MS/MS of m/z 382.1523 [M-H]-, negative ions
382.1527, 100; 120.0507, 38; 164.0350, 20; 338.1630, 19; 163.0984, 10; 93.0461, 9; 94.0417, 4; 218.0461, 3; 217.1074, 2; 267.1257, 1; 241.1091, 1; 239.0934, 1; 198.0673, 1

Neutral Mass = 383.1594
Candidate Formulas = C19H21N5O4 (+0.6 ppm), C22H20F3N3 (-3.5 ppm), C14H30ClN5OS2 (+4.0 ppm), C16H27F2NO5S (+4.6 ppm); 83 CHNOPSFCl formulas within 10 ppm
Formula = C19H21N5O4
Smiles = O=C(O)c1cccc(C(=O)NCCC(=O)N2CCN(c3ncccn3)CC2)c1
Instrument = Bruker timsTOF Pro 2
Collision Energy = 20/40/60 eV combined
Ccs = 188.8
